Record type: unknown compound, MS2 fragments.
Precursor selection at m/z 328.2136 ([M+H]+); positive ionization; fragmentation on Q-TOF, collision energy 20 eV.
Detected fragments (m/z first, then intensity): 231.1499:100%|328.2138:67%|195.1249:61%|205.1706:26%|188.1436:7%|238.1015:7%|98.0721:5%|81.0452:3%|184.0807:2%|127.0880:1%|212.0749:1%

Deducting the [M+H]+ adduct from the precursor gives 328.2136 - 1.0073 = 327.2063 Da.
Of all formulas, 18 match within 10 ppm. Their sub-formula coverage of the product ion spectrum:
C18H25N5O +1.3 ppm, 95%
C16H30N3O2P -3.8 ppm, 51%
C13H25F4N5 +5.2 ppm, 79%
C11H30N5O4P +8.5 ppm, 63%
C15H29N5OS -9.0 ppm, 52%
Fragment-based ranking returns C18H25N5O; error = +1.3 ppm, RDBE = 9.
Subformula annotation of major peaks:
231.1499 C14H19N2O+, loss of C4H7N3
205.1706 C13H21N2+, loss of C5H5N3O
195.1249 C9H15N4O+, loss of C9H11N
188.1436 C13H18N+, loss of C5H8N4O
98.0721 C4H8N3+, loss of C14H18N2O
Identified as N1(C(CC)CNC(=O)NCc2cc[nH]n2)CCc2ccccc2C1 (molecular formula C18H25N5O).
